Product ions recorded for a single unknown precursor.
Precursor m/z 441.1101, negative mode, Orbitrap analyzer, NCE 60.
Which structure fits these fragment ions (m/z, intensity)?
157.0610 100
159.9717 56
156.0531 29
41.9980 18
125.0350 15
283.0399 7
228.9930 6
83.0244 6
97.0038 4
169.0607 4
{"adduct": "[M-H]-", "formula": "C19H24Cl2N4O4", "groups": "amide, imide, methoxy, tertiary amine, urea, benzene ring, piperidine", "smiles": "COCCN1C(=O)CN(C2CCN(CC(=O)Nc3ccc(Cl)c(Cl)c3)CC2)C1=O"}
